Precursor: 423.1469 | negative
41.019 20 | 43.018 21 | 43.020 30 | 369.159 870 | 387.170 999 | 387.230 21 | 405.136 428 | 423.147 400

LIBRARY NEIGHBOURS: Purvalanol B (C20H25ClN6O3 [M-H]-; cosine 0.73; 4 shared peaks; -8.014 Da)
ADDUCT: [M+Cl]-
FORMULA: C17H24BF3N2O4
PRECURSOR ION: C17H24BClF3N2O4-
SMILES: CC(C)CC(NC(=O)C(C)(C)NC(=O)c1ccccc1C(F)(F)F)B(O)O
INSTRUMENT: Orbitrap ID-X
COLLISION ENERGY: 15% (normalized)
